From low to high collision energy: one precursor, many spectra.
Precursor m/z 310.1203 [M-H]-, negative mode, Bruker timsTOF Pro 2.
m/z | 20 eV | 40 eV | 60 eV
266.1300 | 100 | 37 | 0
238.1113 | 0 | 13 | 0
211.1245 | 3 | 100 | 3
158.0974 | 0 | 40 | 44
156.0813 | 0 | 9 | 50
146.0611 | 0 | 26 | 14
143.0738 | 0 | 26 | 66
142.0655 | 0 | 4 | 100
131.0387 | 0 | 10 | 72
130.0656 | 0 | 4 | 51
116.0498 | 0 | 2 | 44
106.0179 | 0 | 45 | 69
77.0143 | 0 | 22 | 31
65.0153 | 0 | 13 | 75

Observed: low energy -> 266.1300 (C16H16N3O-) base peak; high energy -> 142.0655 (C10H8N-) base peak.
Q: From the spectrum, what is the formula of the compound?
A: C17H17N3O3
Q: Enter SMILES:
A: CC1CCCN(C(=O)c2cnc(C(=O)O)cn2)c2ccccc21
